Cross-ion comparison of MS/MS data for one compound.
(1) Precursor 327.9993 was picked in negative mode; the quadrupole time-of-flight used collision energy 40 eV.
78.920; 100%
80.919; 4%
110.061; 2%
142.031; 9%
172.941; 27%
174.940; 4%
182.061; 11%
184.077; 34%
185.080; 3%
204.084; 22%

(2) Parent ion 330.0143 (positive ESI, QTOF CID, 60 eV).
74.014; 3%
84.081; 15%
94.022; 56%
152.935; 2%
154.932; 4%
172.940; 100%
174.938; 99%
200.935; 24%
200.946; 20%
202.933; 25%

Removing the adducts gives 329.0066 from 327.9993 as [M-H]-, 329.0070 from 330.0143 as [M+H]+.
{"formula": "C13H13BrFNO3", "fragments": "from the [M-H]- precursor, 204.084 C12H11FNO-; 184.077 C12H10NO-; 182.061 C12H8NO-; 172.941 C6H3BrF-; 78.920 Br-", "smiles": "C(=O)(c1ccc(Br)c(F)c1)N1CCCCC1C(=O)O", "name": "1-(4-bromo-3-fluorobenzoyl)piperidine-2-carboxylic acid"}
